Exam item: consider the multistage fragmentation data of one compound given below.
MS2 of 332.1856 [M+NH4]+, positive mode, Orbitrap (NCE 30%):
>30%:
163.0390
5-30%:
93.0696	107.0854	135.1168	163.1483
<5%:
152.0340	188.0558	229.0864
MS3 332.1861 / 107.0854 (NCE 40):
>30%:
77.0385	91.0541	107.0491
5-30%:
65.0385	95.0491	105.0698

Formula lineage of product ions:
C19H26NO4+, minus C11H15NO4 gives C8H11+
Best-fit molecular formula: C19H22O4. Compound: Anisocoumarin h. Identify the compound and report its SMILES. CC(C)=CC(O)CC(C)=CCOc1ccc2ccc(=O)oc2c1. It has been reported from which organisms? Zanthoxylum schinifolium, Baccharis darwinii and others.
